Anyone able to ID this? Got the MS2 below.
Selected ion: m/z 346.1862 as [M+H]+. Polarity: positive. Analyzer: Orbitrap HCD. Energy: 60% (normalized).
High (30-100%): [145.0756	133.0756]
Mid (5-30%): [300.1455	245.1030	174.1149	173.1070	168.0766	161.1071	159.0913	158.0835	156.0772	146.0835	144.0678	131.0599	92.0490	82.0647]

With [M+H]+ as the ion type, we get M = 346.1862 - 1.0073 = 345.1789.
The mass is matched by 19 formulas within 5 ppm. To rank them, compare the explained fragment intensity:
C11H24N9O2P -0.4 ppm, 100%
C17H23N5O3 -3.4 ppm, 100%
C15H25F2N5S -2.8 ppm, 97%
Tie-break: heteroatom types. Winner C17H23N5O3 (-3.4 ppm, RDBE 9); runner-up C11H24N9O2P needs more element kinds.
Annotated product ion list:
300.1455 C15H18N5O2+, loss of C2H6O
174.1149 C11H14N2+, loss of C6H10N3O3
173.1070 C11H13N2+, loss of C6H11N3O3
146.0835 C9H10N2+, loss of C8H14N3O3
145.0756 C9H9N2+, loss of C8H15N3O3
144.0678 C9H8N2+, loss of C8H16N3O3
133.0756 C8H9N2+, loss of C9H15N3O3
Solution: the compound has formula C17H23N5O3 and SMILES COc1cc(OC)nc(NCc2ccnc(N3CCCC(O)C3)c2)n1.
